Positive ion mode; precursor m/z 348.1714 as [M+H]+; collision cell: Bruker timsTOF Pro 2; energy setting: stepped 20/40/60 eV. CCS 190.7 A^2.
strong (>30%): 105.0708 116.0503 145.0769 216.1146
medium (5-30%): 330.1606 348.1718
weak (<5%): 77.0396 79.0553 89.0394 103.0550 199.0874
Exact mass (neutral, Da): 347.1634. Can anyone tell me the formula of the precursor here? C21H22N3O2+. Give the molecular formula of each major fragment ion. 330.1606 C21H20N3O+; 216.1146 C12H14N3O+; 145.0769 C9H9N2+; 116.0503 C8H6N+; 105.0708 C8H9+. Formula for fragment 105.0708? C8H9+. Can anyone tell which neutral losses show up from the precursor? H2O (water) to 330.1606. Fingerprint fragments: 77.0396 = phenyl. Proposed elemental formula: C21H21N3O2. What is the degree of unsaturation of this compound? 13. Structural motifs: amide, lactam, nitrile, benzene ring. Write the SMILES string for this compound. c1cccc(C)c1CC(=O)NC1CCN(Cc2ccc(C#N)cc2)C1=O.
